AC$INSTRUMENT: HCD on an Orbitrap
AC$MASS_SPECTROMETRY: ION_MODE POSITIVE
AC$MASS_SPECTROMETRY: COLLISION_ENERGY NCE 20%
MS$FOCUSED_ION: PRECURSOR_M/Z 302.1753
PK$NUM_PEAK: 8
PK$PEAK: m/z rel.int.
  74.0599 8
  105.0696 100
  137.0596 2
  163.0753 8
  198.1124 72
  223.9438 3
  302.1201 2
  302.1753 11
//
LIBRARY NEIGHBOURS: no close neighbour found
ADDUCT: [M+H]+
CANDIDATE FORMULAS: C18H23NO3 (+0.8 ppm), C16H25F2NS (+1.5 ppm), C11H23N7OS (-1.5 ppm), C13H26F3NOS (-2.3 ppm), C13H24ClN5O (+3.6 ppm); 10 CHNOPSFCl formulas within 5 ppm
FORMULA: C18H23NO3
FRAGMENTS: 198.1124 C10H16NO3+, 163.0753 C10H11O2+, 105.0696 C8H9+, 74.0599 C3H8NO+
SMILES: COc1cccc(OCC(O)CNC(C)c2ccccc2)c1
